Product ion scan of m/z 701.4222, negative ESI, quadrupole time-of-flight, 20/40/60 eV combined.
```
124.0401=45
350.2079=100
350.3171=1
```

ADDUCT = [2M-H]-
FORMULA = C18H29N3O4
RDBE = 6
SMILES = Cc1cc(O)cc(=O)n1CCC(=O)NCC(C(C)C)N1CCOCC1
